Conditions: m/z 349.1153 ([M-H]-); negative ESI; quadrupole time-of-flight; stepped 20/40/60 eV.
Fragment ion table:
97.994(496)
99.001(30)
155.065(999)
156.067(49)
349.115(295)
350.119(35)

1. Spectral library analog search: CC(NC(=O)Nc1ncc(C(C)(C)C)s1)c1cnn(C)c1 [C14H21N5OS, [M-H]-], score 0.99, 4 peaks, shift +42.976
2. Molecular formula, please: C16H22N4OS2
3. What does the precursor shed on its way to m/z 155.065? C9H10N2OS
4. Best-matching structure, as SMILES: CC(C)(C)c1cnc(NC(=O)NC2(c3nccs3)CCCC2)s1
5. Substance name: 3-(5-tert-butyl-1,3-thiazol-2-yl)-1-[1-(1,3-thiazol-2-yl)cyclopentyl]urea
